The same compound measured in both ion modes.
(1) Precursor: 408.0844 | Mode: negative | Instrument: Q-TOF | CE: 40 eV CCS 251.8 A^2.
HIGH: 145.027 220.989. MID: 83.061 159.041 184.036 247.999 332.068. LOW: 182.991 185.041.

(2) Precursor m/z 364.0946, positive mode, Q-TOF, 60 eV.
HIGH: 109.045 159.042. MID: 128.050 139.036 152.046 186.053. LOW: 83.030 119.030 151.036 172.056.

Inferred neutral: 363.0862 from 408.0844 as [M+HCOO]-, 363.0873 from 364.0946 as [M+H]+
Question: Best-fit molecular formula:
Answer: C14H16F3N3O3S
Question: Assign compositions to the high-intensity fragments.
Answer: from the [M+HCOO]- precursor, 332.068 C13H13F3N3O2S-, 220.989 C8H4F3O2S-, 145.027 C7H4F3-
Question: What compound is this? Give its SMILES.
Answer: CCCn1c(CO)nnc1S(=O)(=O)Cc1ccccc1C(F)(F)F
